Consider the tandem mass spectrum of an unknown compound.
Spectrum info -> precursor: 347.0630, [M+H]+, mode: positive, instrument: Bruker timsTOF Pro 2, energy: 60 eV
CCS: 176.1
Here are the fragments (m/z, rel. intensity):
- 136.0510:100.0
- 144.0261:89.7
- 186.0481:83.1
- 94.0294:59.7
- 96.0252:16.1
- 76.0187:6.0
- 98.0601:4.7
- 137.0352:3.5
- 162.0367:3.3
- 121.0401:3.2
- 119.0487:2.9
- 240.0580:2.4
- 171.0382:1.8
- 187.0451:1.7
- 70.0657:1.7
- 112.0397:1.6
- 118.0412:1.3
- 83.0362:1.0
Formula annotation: C12H12F2N4O4S. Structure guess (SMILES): CN1CCC(c2nc(-c3ccc(OC(F)F)cn3)no2)S1(=O)=O. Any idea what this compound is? 5-{3-[5-(difluoromethoxy)pyridin-2-yl]-1,2,4-oxadiazol-5-yl}-2-methyl-1lambda6,2-thiazolidine-1,1-dione.
